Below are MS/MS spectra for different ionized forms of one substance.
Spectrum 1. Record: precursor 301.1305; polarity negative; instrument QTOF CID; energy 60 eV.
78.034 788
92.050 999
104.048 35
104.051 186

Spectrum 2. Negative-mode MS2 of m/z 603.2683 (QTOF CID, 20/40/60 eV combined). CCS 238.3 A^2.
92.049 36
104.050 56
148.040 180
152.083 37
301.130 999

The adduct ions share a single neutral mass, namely 302.1378 from 301.1305 as [M-H]-; 302.1378 from 603.2683 as [2M-H]-.
- Molecular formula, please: C15H18N4O3
- Fragment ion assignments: from the [M-H]- precursor, 104.051 C7H6N-; 92.050 C6H6N-; 78.034 C5H4N-
- Which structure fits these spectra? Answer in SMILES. O=C(NC(Cc1ccncc1)C(=O)O)c1cnn(C(C)C)c1
